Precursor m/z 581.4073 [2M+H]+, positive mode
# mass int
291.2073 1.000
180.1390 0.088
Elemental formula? C17H26N2O2. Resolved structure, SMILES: CCCOc1cccc(CCNC(=O)NC2CC(C)C2)c1. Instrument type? Bruker timsTOF Pro 2. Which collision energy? 20 eV. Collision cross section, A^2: 253.3.
